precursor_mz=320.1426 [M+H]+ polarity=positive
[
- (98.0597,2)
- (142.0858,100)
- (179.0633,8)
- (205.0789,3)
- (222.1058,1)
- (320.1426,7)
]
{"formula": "C16H21N3O2S", "fragments": "205.0789 C11H13N2S+; 179.0633 C9H11N2S+; 142.0858 C7H12NO2+", "rdbe": "8", "smiles": "Cc1nn(CCNC(=O)C2CCOC2)c(C)c1-c1cccs1", "instrument": "Orbitrap ID-X", "collision_energy": "NCE 30%"}
